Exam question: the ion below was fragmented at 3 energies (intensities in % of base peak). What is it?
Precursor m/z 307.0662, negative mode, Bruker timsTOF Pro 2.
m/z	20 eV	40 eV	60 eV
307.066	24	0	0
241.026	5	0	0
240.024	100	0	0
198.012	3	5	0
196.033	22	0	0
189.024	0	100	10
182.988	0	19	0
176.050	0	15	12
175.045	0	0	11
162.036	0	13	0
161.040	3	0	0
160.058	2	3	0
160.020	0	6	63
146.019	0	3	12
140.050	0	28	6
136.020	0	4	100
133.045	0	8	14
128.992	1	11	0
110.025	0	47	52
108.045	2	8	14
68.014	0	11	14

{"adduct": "[M-H]-", "fragments": "162.036 C9H5FNO-; 128.992 C6H3ClF-; 68.014 C3H2NO-", "formula": "C15H14ClFN2O2", "smiles": "C1CC1c1nocc1C(=O)NC(C)c1ccc(F)cc1Cl"}
